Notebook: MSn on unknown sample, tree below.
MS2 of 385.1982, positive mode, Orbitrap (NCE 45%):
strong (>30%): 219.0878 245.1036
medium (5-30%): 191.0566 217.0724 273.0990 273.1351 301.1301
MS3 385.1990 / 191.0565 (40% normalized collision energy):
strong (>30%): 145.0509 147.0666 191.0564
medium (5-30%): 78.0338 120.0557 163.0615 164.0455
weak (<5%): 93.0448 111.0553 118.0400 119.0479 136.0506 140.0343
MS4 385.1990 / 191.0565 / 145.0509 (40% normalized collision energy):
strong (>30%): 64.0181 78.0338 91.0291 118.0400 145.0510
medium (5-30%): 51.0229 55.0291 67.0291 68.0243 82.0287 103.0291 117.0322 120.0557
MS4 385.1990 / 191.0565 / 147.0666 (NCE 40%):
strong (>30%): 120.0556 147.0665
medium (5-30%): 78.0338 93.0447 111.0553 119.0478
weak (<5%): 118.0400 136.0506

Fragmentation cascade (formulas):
C19H25N6O3+, minus C11H18N2O gives C8H7N4O2+, minus CH2O2 gives C7H5N4+
C19H25N6O3+, minus C11H18N2O gives C8H7N4O2+, minus CO2 gives C7H7N4+
Question: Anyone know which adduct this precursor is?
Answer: [M+H]+
Question: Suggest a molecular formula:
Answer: C19H24N6O3
Question: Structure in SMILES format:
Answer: CCn1c(N2CCC(c3nc(C(C)C)no3)CC2)nc2cc(C(=O)O)cnc21
Question: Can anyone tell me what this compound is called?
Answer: 3-ethyl-2-{4-[3-(propan-2-yl)-1,2,4-oxadiazol-5-yl]piperidin-1-yl}-3H-imidazo[4,5-b]pyridine-6-carboxylic acid
